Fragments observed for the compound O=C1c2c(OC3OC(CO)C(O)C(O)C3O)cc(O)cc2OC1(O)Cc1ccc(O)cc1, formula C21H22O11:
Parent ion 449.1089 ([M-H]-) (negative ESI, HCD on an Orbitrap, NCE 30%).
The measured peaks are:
* 103.0036 0.13 "C3H3O4-"
* 125.0243 0.26 "C6H5O3-"
* 178.9982 0.18 "C8H3O5-"
* 179.0347 0.14 "C9H7O4-"
* 259.0597 1.00 "C14H11O5-"
* 269.0439 0.87 "C15H9O5-"
* 287.0543 0.90 "C15H11O6-"
* 449.1060 0.12 "C21H21O11-"
